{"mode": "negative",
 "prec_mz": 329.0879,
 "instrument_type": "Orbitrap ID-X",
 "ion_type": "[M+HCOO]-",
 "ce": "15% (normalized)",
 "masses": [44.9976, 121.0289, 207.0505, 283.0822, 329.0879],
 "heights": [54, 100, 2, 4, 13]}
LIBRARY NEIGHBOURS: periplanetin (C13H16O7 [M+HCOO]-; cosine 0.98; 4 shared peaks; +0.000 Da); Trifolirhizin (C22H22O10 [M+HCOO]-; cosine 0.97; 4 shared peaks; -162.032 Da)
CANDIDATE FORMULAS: C13H16O7 (+0.3 ppm), C14H15ClF2N2 (+1.8 ppm), C8H17ClN4O5 (+3.3 ppm), C12H11F3N4O (+4.2 ppm), C14H12N4O3 (-4.4 ppm); 17 CHNOPSFCl formulas within 5 ppm
FORMULA: C13H16O7
CLASS: Organic oxygen compounds > Organooxygen compounds
NP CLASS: Shikimates and Phenylpropanoids > Phenolic acids (C6-C1) > Simple phenolic acids
GROUPS: aldehyde; alcohol; glycoside; benzene ring
NAME: Helicin
SMILES: c1(OC2OC(CO)C(O)C(O)C2O)ccccc1C=O
REPORTED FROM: Crepis foetida
